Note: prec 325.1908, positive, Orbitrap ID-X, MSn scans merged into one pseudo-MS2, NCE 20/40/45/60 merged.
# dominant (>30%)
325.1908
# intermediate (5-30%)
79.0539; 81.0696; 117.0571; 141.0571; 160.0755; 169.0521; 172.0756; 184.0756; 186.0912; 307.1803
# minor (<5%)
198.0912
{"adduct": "[M+H]+", "neutral_mass": "324.1838", "candidate_formulas": "C20H24N2O2 (-0.8 ppm), C11H26FN6O2P (-1.1 ppm), C12H28N4O4S (+1.2 ppm), C15H25ClN6 (+1.9 ppm), C17H25FN2O3 (-4.3 ppm); 13 CHNOPSFCl formulas within 5 ppm", "formula": "C20H24N2O2", "precursor_ion": "C20H25N2O2+", "fragments": "172.0756 C11H10NO+, 81.0696 C6H9+, 79.0539 C6H7+", "np_class": "Alkaloids / Tryptophan alkaloids", "groups": "alcohol, methoxy, tertiary amine, benzene ring, pyridine, piperidine", "smiles": "C=CC1CN2CCC1CC2C(O)c1ccnc2ccc(OC)cc12", "reported_from": "Cinchona calisaya, Cinchona pubescens, Cinchona officinalis, among others"}
